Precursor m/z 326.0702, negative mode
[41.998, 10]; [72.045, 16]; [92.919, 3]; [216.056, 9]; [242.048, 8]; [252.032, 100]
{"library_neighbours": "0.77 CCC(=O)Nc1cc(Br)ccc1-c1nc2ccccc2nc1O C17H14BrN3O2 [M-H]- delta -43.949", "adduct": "[M-H]-", "formula": "C17H14ClN3O2", "fragments": "252.032 C14H7ClN3-; 242.048 C13H9ClN3-; 41.998 CNO-", "diagnostic_ions": "41.998 = cyanate", "rdbe": "12", "smiles": "CCC(=O)Nc1ccccc1-c1nc2cc(Cl)ccc2[nH]c1=O", "instrument": "Orbitrap ID-X", "collision_energy": "NCE 60"}
